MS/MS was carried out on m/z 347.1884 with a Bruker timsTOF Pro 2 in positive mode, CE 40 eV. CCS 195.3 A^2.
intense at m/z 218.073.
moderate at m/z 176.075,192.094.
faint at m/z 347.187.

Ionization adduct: [M+H]+
Top-ranked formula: C18H23FN4O2
Annotate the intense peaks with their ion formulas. 218.073 C11H9FN3O+, 192.094 C10H11FN3+, 176.075 C10H9FN2+
Substructures: methoxy, urea, benzene ring, imidazole, aryl fluoride
SMILES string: C1CCC(OC)C(NC(=O)NCc2ccc(-n3ccnc3)c(F)c2)C1
